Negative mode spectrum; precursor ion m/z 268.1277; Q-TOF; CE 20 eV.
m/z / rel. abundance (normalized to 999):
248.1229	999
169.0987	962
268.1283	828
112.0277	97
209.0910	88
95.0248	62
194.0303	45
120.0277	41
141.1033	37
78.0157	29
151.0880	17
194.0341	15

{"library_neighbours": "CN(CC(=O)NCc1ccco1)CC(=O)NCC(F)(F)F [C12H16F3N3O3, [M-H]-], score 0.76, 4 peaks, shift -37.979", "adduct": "[M-H]-", "formula": "C10H18F3N3O2", "fragments": "248.1229 C10H16F2N3O2-; 169.0987 C8H13N2O2-; 112.0277 C4H4N2O2-", "neutral_losses": "FH (hydrogen fluoride) to 248.1229", "smiles": "N(CC(N)=O)(CC(=O)NCC(F)(F)F)C(C)(C)C", "name": "2-[tert-butyl(carbamoylmethyl)amino]-N-(2,2,2-trifluoroethyl)acetamide"}
